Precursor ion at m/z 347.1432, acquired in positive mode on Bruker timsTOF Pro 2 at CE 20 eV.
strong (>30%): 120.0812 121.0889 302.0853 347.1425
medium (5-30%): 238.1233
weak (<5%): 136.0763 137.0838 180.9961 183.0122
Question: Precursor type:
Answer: [M+H]+
Question: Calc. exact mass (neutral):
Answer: 346.1351
Question: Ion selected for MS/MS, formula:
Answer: C18H23N2O3S+
Question: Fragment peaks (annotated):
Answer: 302.0853 C16H16NO3S+; 121.0889 C8H11N+; 120.0812 C8H10N+
Question: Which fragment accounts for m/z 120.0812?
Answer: C8H10N+
Question: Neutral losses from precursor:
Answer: C2H7N (dimethylamine or ethylamine) to 302.0853
Question: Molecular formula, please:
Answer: C18H22N2O3S
Question: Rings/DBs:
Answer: 9
Question: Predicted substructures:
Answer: tertiary amine; aniline nitrogen; sulfonamide; benzene ring
Question: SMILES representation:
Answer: N(C)(C)Cc1ccc(C)c(NS(=O)(=O)c2ccc3c(c2)CCO3)c1
